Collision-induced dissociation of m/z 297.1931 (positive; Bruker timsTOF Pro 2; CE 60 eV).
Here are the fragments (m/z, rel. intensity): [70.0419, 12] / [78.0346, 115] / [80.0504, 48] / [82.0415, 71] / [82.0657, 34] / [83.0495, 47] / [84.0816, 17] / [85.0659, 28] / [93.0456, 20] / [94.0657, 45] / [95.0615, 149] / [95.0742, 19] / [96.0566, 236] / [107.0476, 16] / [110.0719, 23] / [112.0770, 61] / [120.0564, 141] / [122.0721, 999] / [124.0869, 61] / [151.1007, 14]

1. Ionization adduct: [M+H]+
2. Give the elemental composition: C14H24N4O3
3. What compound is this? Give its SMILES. OC(CNC1CCc2ncnn2C1)COCC1CCCO1
